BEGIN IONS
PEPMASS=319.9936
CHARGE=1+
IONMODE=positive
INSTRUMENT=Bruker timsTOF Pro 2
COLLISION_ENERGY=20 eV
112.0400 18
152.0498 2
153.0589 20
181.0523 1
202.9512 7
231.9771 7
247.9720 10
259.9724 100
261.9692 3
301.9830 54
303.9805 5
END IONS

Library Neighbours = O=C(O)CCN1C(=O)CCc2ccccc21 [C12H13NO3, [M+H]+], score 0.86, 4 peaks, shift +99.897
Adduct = [M+H]+
Formula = C11H11BrFNO4
Smiles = O=C(O)CCNC(=O)COc1ccc(F)cc1Br
Name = 3-[2-(2-bromo-4-fluorophenoxy)acetamido]propanoic acid
